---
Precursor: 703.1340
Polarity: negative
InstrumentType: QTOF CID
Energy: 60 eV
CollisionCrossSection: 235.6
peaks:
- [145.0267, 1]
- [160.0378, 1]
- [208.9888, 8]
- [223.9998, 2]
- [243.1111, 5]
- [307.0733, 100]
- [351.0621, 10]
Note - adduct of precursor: [2M-H]-. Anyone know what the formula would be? C13H15F3N2O4S. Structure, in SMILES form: O=C(O)CN1CCN(S(=O)(=O)c2cccc(C(F)(F)F)c2)CC1. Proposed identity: 2-{4-[3-(trifluoromethyl)benzenesulfonyl]piperazin-1-yl}acetic acid.
